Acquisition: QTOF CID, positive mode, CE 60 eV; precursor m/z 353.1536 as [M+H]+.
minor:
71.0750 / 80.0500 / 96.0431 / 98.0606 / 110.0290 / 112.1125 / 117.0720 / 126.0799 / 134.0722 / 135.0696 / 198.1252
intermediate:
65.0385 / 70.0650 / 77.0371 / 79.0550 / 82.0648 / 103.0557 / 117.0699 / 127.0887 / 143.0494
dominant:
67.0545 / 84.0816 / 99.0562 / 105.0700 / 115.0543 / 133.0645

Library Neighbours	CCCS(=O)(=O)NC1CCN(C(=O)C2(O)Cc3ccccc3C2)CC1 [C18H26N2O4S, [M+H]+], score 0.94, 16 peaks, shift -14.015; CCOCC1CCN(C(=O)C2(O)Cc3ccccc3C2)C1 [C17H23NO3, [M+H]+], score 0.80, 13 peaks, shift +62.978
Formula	C17H24N2O4S
Fragments	133.0645 C9H9O+, 115.0543 C9H7+, 105.0700 C8H9+, 84.0816 C5H10N+, 67.0545 C5H7+
Diagnostic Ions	84.0816 = tetrahydropyridinium (piperidine type)
Smiles	CCS(=O)(=O)NC1CCN(C(=O)C2(O)Cc3ccccc3C2)CC1
Name	N-[1-(2-hydroxy-2,3-dihydro-1H-indene-2-carbonyl)piperidin-4-yl]ethane-1-sulfonamide
